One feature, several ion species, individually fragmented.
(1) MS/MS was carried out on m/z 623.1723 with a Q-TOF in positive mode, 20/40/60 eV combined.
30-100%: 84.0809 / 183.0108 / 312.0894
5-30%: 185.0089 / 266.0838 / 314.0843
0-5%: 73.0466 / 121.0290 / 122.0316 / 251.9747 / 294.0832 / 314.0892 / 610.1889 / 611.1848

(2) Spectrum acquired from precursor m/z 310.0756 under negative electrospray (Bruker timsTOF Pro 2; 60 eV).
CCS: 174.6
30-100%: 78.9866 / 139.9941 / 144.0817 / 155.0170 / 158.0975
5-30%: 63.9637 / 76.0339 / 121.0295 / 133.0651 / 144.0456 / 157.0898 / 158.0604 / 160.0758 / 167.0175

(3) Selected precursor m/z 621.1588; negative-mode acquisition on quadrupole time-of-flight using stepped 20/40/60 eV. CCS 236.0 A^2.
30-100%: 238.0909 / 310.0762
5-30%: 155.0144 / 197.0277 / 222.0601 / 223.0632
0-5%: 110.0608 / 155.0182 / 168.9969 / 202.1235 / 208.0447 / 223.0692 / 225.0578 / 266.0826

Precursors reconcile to 311.0825 from 623.1723 as [2M+H]+, 311.0829 from 310.0756 as [M-H]-, 311.0830 from 621.1588 as [2M-H]-.
Write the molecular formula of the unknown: C14H17NO5S. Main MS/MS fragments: from the [2M+H]+ precursor, 312.0894 C14H18NO5S+, 266.0838 C13H16NO3S+, 183.0108 C8H7O3S+, 121.0290 C7H5O2+, 84.0809 C5H10N+. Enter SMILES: CC(C(=O)O)N(C(=O)c1ccc(S(C)(=O)=O)cc1)C1CC1.
